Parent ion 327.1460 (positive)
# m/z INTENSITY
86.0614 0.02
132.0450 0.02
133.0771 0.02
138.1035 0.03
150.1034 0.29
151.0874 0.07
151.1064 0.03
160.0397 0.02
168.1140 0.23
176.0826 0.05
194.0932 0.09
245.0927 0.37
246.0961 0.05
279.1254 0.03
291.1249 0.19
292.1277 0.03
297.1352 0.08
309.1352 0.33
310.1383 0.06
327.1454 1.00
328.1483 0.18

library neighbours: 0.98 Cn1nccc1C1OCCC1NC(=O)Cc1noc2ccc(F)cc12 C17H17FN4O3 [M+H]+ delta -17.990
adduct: [M+H]+
neutral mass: 326.1379
formula: C17H18N4O3
neutral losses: H2O (water) to 309.1352
rdbe: 11
smiles: Cn1nccc1C1OCCC1NC(=O)Cc1noc2ccccc12
instrument: Bruker timsTOF Pro 2
collision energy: 20 eV
